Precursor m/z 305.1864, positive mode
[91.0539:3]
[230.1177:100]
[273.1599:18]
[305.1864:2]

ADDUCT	[M+H]+
FORMULA	C17H24N2O3
PRECURSOR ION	C17H25N2O3+
NEUTRAL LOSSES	CH4O (methanol) to 273.1599
SMILES	COCCNC(=O)c1cccc(NC(=O)C2CCCCC2)c1
INSTRUMENT	Orbitrap ID-X
COLLISION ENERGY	NCE 30
